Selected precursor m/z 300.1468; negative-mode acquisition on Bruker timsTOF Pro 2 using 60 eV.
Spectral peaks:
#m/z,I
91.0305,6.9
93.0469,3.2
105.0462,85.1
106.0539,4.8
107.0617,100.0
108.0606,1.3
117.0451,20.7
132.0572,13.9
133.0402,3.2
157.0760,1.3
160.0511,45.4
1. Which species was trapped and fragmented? [M-H]-
2. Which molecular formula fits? C15H19N5O2
3. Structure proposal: COC1CC(c2ncc[nH]2)N(C(=O)c2cnc(C)nc2C)C1
4. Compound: 5-[(2S,4R)-2-(1H-imidazol-2-yl)-4-methoxypyrrolidine-1-carbonyl]-2,4-dimethylpyrimidine
